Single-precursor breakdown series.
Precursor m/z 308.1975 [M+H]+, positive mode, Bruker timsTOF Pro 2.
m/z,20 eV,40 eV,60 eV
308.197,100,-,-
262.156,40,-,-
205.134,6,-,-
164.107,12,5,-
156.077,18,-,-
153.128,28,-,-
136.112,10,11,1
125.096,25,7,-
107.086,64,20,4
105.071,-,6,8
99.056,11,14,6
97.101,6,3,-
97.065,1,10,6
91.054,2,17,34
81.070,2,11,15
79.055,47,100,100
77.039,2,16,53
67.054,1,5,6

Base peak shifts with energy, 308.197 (C16H26N3O3+) first, then 79.055 (C6H7+) at the top of the ramp.
- Interpreted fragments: 262.156 C14H20N3O2+; 164.107 C10H14NO+; 156.077 C6H10N3O2+; 153.128 C10H17O+; 136.112 C9H14N+; 125.096 C8H13O+; 107.086 C8H11+; 99.056 C4H7N2O+
- Which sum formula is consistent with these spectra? C16H25N3O3
- Write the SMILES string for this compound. CCOC1CC(NCC(=O)Nc2cc(C)on2)C12CCCC2
- Name: 2-({3-ethoxyspiro[3.4]octan-1-yl}amino)-N-(5-methyl-1,2-oxazol-3-yl)acetamide
